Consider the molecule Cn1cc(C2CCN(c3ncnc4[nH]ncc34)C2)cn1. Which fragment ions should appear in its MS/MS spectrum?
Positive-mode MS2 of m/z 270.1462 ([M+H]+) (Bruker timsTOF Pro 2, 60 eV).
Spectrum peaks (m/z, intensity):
- above 30% of base peak: 148.0626 [C6H6N5+],119.0358 [C5H3N4+],93.0453 [C5H5N2+],95.0609 [C5H7N2+],121.0513 [C5H5N4+]
- 5-30%: 94.0411,93.0572 [C6H7N+],66.0341 [C4H4N+],105.0451 [C6H5N2+],120.0561 [C6H6N3+],94.0651 [C6H8N+],174.0772 [C8H8N5+]
